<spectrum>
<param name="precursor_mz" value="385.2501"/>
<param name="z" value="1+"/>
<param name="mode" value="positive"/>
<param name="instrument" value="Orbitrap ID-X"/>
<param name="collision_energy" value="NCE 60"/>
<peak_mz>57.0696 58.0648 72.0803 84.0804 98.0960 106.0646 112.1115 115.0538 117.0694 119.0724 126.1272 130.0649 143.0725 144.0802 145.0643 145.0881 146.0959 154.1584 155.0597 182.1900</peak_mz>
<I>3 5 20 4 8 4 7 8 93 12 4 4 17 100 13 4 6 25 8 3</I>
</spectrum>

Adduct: [M+H]+
Neutral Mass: 384.2447
Candidate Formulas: C20H33FN2O4 (+1.0 ppm), C16H38ClN4O2P (+1.9 ppm), C14H34FN6O3P (+3.7 ppm), C20H36N2O3S (-4.8 ppm); 23 CHNOPSFCl formulas within 5 ppm
Formula: C20H36N2O3S
Precursor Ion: C20H37N2O3S+
Class: Phenylbutylamines
Smiles: CCCCCCCN(CC)CCCC(O)c1ccc(NS(C)(=O)=O)cc1
Name: Ibutilide
